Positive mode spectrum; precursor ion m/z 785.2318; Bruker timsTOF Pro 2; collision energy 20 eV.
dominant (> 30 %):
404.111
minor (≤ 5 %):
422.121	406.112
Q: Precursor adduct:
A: [2M+Na]+
Q: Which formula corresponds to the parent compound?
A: C19H21F2NO3S
Q: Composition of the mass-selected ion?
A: C38H42F4N2NaO6S2+
